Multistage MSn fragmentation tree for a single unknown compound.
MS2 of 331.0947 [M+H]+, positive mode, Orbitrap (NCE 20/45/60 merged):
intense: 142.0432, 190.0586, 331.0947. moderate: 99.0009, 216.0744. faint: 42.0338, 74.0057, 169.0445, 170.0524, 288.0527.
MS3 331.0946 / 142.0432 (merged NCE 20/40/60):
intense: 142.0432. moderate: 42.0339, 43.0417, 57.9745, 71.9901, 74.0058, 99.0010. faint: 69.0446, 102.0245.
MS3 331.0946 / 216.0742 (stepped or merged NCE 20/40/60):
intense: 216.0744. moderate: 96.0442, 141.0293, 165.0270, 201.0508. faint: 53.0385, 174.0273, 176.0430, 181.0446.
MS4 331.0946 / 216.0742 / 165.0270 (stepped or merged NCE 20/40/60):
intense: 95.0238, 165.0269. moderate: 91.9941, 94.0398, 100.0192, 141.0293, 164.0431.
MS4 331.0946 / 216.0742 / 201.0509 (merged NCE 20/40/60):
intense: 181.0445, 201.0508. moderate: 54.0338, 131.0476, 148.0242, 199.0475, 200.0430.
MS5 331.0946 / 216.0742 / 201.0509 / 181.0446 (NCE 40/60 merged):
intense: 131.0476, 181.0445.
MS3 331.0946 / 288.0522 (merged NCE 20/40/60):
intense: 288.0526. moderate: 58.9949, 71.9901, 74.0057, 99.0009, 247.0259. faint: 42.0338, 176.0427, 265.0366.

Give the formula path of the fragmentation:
C12H14F3N6S+, minus C7H6F3N3 gives C5H8N3S+
C12H14F3N6S+, minus C3H5N3S gives C9H9F3N3+, minus CH6FN gives C8H3F2N2+
C12H14F3N6S+, minus C3H5N3S gives C9H9F3N3+, minus CH3 gives C8H6F3N3+, minus FH gives C8H5F2N3+
C12H14F3N6S+, minus C2H5N gives C10H9F3N5S+
Formula	C12H13F3N6S
Smiles	Cc1nnc(N2CCN(c3nccc(C(F)(F)F)n3)CC2)s1
